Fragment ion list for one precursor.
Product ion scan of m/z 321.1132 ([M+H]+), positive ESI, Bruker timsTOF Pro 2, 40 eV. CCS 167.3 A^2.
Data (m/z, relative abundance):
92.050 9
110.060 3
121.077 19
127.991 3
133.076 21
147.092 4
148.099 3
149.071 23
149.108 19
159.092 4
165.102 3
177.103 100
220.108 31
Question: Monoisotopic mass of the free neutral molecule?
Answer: 320.1055
Question: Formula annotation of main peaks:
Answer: 220.108 C11H14N3O2+, 177.103 C10H13N2O+, 149.071 C8H9N2O+
Question: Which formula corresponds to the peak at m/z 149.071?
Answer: C8H9N2O+
Question: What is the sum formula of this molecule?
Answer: C13H16N6O2S
Question: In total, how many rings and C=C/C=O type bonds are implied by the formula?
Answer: 9
Question: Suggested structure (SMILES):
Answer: c1ccnc(N2CCOCC2)c1CNC(=O)Nc1nncs1
